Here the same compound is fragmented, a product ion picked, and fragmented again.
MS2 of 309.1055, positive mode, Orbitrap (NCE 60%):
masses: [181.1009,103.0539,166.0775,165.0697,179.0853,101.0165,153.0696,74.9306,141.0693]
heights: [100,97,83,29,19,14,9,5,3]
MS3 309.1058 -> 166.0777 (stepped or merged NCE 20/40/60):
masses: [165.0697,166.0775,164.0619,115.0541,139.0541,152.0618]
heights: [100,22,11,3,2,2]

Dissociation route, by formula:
C18H17N2OS+ -(C5H7N2OS)-> C13H10+
Q: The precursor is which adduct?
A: [M+H]+
Q: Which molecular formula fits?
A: C18H16N2OS
Q: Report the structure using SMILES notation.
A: CC(C(=O)Nc1nccs1)(c1ccccc1)c1ccccc1
